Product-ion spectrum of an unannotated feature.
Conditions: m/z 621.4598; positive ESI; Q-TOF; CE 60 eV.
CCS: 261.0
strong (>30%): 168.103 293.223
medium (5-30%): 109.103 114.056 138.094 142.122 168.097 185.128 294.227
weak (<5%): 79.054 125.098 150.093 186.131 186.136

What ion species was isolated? [2M+H]+
Provide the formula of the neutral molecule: C17H30N2O3
SMILES: CCC1(O)CCC(NC(=O)N2CCC3(CCCOC3)C2)CC1
